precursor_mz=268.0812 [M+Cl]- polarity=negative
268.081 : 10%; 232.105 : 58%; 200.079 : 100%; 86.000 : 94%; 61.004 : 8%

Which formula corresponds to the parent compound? C7H15N5O4. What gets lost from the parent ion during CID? ClH (hydrogen chloride) to 232.105. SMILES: NC(=NCCCC(N)C(=O)OC)N[N+](=O)[O-]. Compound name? methyl (2S)-2-amino-5-[(N-nitrocarbamimidoyl)amino]pentanoate. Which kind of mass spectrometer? Orbitrap ID-X. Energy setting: 15% (normalized).
